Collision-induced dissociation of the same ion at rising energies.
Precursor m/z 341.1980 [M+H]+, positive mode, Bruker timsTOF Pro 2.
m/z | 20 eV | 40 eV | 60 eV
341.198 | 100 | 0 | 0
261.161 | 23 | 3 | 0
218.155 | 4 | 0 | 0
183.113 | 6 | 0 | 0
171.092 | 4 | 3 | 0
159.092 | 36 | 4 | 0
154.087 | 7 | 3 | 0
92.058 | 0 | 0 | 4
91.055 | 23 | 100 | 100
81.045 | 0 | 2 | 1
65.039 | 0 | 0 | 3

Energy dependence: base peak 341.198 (C19H25N4O2+) at low CE -> 91.055 (C7H7+) at high CE.
Which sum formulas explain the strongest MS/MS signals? 159.092 C10H11N2+, 91.055 C7H7+
Formula: C19H24N4O2
Structure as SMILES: c1nn(Cc2ccccc2)cc1CNC(=O)N1CC2(CCOCC2)C1
